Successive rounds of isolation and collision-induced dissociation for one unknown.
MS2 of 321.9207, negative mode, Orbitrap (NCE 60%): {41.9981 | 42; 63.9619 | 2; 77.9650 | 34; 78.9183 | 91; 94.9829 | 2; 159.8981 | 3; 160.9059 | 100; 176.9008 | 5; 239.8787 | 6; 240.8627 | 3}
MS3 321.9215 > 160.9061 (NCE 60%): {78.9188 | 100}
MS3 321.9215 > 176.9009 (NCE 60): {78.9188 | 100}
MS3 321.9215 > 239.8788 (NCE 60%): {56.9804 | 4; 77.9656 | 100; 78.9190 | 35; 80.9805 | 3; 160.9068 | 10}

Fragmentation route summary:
C9H9BrNO3S2- -(C5H7NO3S)-> C4H2BrS-
C9H9BrNO3S2- -(C5H6O)-> C4H3BrNO2S2-
Question: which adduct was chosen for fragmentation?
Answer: [M-H]-
Question: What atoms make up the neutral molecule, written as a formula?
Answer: C9H10BrNO3S2
Question: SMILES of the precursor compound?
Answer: CC1(C(=O)NS(=O)(=O)c2cc(Br)cs2)CC1
